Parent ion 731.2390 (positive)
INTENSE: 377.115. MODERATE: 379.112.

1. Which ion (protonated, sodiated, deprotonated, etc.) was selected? [2M+Na]+
2. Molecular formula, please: C19H19ClN4O
3. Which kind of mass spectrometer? Bruker timsTOF Pro 2
4. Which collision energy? 40 eV
5. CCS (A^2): 261.1
